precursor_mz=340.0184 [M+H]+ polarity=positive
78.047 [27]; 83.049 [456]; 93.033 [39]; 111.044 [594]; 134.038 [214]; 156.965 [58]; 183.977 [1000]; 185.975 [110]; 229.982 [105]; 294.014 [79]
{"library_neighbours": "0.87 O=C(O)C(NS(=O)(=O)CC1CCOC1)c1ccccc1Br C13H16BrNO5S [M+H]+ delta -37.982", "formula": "C14H14BrNO4", "smiles": "O=C(O)C(NC(=O)C1C2COCC21)c1ccccc1Br", "instrument": "Bruker timsTOF Pro 2", "collision_energy": "20/40/60 eV combined", "ccs": "166.2"}
